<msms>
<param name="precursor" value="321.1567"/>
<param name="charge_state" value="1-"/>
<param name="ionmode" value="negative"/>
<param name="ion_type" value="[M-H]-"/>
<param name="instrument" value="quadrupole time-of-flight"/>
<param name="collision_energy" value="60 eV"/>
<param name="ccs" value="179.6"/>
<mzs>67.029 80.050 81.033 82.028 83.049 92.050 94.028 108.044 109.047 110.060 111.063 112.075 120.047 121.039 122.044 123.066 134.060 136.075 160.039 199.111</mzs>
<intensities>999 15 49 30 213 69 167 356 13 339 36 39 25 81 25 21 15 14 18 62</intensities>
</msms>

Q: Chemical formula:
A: C15H22N4O4
Q: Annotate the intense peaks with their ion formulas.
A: 199.111 C9H15N2O3-, 121.039 C6H5N2O-, 110.060 C6H8NO-, 108.044 C6H6NO-, 94.028 C5H4NO-, 92.050 C6H6N-, 83.049 C5H7O-, 67.029 C3H3N2-
Q: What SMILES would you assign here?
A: CN(C)C(=O)C1CCC(C(=O)O)N(C(=O)CCn2cccn2)C1
